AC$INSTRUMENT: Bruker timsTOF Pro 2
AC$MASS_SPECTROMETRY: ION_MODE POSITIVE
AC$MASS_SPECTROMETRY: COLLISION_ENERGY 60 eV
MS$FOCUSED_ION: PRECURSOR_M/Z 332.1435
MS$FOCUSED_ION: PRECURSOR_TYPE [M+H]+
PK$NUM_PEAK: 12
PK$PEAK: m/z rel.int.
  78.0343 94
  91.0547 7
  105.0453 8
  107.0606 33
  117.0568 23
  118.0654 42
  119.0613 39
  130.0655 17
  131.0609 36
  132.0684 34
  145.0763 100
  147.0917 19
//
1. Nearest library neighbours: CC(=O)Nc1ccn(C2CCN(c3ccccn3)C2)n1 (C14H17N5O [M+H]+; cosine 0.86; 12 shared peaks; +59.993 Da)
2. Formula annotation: C15H15F2N7
3. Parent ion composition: C15H16F2N7+
4. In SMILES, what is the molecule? FC(F)c1nnc2ccc(NC3CCN(c4ccccn4)C3)nn12
